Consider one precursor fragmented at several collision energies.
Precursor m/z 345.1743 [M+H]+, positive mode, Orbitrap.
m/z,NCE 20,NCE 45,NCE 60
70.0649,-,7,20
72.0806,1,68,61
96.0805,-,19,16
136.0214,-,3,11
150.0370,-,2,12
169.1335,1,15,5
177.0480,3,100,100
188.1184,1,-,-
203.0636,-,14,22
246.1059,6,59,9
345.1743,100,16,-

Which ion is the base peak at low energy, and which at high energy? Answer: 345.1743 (C18H25N4OS+) and 177.0480 (C9H9N2S+), respectively.
Question: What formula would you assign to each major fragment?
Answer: 246.1059 C13H16N3S+, 203.0636 C11H11N2S+, 177.0480 C9H9N2S+, 169.1335 C9H17N2O+, 136.0214 C7H6NS+, 96.0805 C6H10N+, 72.0806 C4H10N+, 70.0649 C4H8N+
Question: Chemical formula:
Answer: C18H24N4OS
Question: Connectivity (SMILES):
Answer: CC(C)N1CCC(N2CCN(c3nc4ccccc4s3)CC2)C1=O
